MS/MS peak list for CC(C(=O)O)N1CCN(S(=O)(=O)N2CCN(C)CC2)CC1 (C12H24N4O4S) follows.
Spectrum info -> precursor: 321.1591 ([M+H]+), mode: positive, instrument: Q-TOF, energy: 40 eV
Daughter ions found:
Tall (over 30%)	97.0765 [C5H9N2+],99.0922 [C5H11N2+],163.0541 [C5H11N2O2S+]
Medium (5 to 30%)	70.0659 [C4H8N+],98.0840 [C5H10N2+],113.1082 [C6H13N2+]
Short (up to 5%)	72.0810 [C4H10N+],84.0689 [C4H8N2+]
Ion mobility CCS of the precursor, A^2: 174.6
